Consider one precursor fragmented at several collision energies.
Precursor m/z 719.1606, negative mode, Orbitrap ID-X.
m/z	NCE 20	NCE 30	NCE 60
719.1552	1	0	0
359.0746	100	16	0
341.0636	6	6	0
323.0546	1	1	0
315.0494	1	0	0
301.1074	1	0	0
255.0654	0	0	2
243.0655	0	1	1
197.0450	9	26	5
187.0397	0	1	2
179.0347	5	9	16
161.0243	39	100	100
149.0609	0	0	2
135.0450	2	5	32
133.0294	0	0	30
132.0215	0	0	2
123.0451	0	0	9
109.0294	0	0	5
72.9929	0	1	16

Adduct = [M-H]-
Formula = C36H32O16
Smiles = C(=O)(O)C(Cc1ccc(O)c(O)c1)OC(=O)C1C(C(=O)OC(Cc2ccc(O)c(O)c2)C(=O)O)C(c2ccc(O)c(O)c2)C1c1ccc(O)c(O)c1
Name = Sagerinic acid
